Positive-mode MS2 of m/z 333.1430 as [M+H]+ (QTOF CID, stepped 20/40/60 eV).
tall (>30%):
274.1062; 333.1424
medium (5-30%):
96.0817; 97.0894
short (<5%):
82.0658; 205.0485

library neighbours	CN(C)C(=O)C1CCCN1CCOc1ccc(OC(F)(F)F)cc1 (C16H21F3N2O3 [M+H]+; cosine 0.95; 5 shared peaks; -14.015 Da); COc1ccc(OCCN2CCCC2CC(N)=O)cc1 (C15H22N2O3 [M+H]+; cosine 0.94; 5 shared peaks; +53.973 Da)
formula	C15H19F3N2O3
precursor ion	C15H20F3N2O3+
fragments	274.1062 C13H15F3NO2+; 97.0894 C6H11N+; 96.0817 C6H10N+
rdbe	6
groups	amide, tertiary amine, benzene ring, pyrrolidine, trifluoromethyl
smiles	FC(F)(F)Oc1ccc(OCCN2CCCC2C(=O)NC)cc1
